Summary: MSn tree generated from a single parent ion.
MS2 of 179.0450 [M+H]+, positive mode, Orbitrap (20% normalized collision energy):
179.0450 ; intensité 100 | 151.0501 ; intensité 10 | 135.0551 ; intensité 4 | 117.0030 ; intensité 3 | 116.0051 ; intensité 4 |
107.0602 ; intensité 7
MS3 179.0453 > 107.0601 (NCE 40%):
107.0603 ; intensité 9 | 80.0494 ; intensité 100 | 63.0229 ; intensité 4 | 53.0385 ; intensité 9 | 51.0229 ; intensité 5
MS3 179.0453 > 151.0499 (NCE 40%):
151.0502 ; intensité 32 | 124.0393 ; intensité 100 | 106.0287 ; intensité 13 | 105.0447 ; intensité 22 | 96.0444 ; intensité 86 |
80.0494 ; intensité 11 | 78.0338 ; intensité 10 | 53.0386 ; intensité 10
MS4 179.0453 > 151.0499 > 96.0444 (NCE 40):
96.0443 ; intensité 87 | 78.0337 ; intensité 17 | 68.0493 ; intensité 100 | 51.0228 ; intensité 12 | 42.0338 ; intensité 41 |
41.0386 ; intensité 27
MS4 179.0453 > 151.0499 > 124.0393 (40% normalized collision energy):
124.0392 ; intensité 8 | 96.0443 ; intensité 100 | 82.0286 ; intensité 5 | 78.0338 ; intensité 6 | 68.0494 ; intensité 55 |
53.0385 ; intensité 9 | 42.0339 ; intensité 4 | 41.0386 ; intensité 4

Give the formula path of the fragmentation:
C8H7N2O3+ -(C2O3)-> C6H7N2+
C8H7N2O3+ -(CO)-> C7H7N2O2+ -(C2HNO)-> C5H6NO+
C8H7N2O3+ -(CO)-> C7H7N2O2+ -(CHN)-> C6H6NO2+
Formula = C8H6N2O3
Smiles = [nH]1[nH]c(=O)c2cc(C(=O)O)ccc12
